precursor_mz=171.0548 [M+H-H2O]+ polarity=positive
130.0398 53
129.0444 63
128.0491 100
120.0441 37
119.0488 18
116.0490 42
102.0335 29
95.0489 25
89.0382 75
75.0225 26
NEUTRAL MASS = 188.0586
FORMULA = C10H8N2O2
PRECURSOR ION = C10H7N2O+
FRAGMENTS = 128.0491 C9H6N+
RDBE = 8
SMILES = Nc1c(C(=O)O)cnc2ccccc12
INSTRUMENT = Orbitrap ID-X
COLLISION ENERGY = 60% (normalized)
